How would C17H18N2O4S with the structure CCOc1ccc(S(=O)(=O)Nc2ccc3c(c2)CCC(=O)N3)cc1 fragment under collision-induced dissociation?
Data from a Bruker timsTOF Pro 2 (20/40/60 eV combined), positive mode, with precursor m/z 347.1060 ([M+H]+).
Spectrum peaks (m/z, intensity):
347.107 98 C17H19N2O4S+
162.079 100 C9H10N2O+
161.071 37 C9H9N2O+
145.076 5 C9H9N2+
144.068 7 C9H8N2+
143.061 6 C9H7N2+
135.068 7 C8H9NO+
134.061 7 C8H8NO+
133.076 25 C8H9N2+
131.060 4 C8H7N2+
117.057 9 C8H7N+
116.050 3 C8H6N+
107.073 11 C7H9N+
106.065 6 C7H8N+
93.058 4 C6H7N+
CCS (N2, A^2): 192.8
